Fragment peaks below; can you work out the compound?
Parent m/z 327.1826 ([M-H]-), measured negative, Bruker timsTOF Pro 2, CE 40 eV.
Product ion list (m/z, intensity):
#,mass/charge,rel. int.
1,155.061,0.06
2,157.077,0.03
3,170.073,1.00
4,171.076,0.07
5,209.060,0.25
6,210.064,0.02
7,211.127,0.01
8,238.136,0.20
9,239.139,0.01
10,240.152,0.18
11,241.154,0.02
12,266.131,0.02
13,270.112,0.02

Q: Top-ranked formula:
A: C18H24N4O2
Q: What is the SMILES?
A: CC(C)CC(Nc1ccnc(-c2ccccc2)n1)C(=O)NCCO
Q: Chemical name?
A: (2S)-N-(2-hydroxyethyl)-4-methyl-2-[(2-phenylpyrimidin-4-yl)amino]pentanamide
